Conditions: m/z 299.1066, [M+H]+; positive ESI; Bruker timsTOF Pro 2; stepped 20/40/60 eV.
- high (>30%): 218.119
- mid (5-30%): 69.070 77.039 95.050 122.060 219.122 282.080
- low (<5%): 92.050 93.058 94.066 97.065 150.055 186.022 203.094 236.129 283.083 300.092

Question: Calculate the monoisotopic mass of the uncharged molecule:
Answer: 298.0987
Question: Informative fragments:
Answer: 77.039 = phenyl
Question: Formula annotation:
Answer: C13H18N2O4S
Question: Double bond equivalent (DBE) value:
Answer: 6
Question: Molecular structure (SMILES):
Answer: COc1ccc(S(N)(=O)=O)cc1NC(=O)C1CCCC1
